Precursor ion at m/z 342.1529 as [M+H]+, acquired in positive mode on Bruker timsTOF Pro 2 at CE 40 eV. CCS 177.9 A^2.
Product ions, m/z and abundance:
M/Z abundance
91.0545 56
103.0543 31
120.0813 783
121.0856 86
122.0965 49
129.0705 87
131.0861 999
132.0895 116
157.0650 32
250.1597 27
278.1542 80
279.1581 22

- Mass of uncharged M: 341.1449
- Parent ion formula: C20H24NO2S+
- The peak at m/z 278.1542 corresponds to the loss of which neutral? CH4OS
- Peaks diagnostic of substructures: 91.0545 = benzyl/tropylium
- Top-ranked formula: C20H23NO2S
- Structure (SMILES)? c1cccc2c1CCCC2C(=O)Nc1cccc(CS(C)=O)c1C
- Name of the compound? N-[3-(methanesulfinylmethyl)-2-methylphenyl]-1,2,3,4-tetrahydronaphthalene-1-carboxamide
